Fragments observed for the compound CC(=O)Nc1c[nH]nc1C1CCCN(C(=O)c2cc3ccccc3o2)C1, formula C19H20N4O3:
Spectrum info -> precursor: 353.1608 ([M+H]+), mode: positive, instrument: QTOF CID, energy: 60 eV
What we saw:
[145.029]=100 "C9H5O2+"|[89.039]=52 "C7H5+"|[96.056]=10 "C4H6N3+"|[106.066]=4 "C7H8N+"|[133.077]=4 "C8H9N2+"|[95.061]=3 "C5H7N2+"|[149.072]=2 "C8H9N2O+"|[176.082]=2 "C9H10N3O+"|[122.071]=2 "C6H8N3+"
Collision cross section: 184.1
